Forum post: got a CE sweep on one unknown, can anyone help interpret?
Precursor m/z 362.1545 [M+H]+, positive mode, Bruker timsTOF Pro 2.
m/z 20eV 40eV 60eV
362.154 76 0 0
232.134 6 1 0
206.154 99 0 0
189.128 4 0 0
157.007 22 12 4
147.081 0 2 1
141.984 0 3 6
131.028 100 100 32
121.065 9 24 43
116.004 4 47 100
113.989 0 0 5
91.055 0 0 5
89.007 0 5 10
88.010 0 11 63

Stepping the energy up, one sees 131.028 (C4H7N2OS+) lose its lead to 116.004 (C3H4N2OS+).
{"fragments": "206.154 C13H20NO+, 157.007 C5H5N2O2S+, 131.028 C4H7N2OS+, 121.065 C8H9O+, 116.004 C3H4N2OS+, 88.010 C2H4N2S+", "formula": "C18H23N3O3S", "smiles": "c1(NC(=O)N2CCCCCC2c2ccc(OC)cc2)ncc(OC)s1"}
